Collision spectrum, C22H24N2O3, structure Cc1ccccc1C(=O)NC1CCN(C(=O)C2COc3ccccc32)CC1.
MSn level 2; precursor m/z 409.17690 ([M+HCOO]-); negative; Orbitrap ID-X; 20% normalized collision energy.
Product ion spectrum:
44.99773 : 100, 217.13396 : 43 (C13H17N2O-), 363.17093 : 62 (C22H23N2O3-)
